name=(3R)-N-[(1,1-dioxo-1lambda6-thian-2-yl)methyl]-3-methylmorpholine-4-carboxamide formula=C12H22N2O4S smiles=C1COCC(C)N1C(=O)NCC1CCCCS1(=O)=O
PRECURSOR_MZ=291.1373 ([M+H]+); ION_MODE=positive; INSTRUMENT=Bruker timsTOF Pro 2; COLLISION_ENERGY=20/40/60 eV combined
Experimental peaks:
MAJOR | 102.0919 [C5H12NO+],128.0714 [C6H10NO2+],291.1383 [C12H23N2O4S+]
MODERATE | 70.0295 [C3H4NO+],72.0455 [C3H6NO+],190.0536 [C7H12NO3S+]
MINOR | 100.0765 [C5H10NO+]
